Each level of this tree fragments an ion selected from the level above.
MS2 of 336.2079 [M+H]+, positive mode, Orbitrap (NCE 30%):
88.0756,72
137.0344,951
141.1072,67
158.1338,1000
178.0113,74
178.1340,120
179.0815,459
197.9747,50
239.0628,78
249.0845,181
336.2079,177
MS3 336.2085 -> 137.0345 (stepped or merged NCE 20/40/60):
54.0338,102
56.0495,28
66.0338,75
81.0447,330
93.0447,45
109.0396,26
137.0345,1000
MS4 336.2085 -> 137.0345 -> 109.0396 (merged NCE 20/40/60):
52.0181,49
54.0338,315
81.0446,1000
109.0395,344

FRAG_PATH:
C18H27FN3O2+ -(C12H22FN)-> C6H5N2O2+ -(CO)-> C5H5N2O+
formula	C18H26FN3O2
smiles	CC(C)Oc1cnccc1NC(=O)N1C2CCC1CC(CCF)C2
